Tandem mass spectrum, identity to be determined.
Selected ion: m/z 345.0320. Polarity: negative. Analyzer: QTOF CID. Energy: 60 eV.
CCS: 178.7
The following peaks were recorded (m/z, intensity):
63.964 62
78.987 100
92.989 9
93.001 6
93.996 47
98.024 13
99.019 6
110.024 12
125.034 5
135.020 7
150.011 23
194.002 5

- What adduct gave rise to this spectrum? [M-H]-
- PRECURSOR_FORMULA: C13H14ClN2O5S-
- What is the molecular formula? C13H15ClN2O5S
- Structural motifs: amide; alcohol; benzene ring; aryl chloride
- Structure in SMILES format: O=C(CNC(=O)c1ccccc1Cl)NC1CS(=O)(=O)CC1O
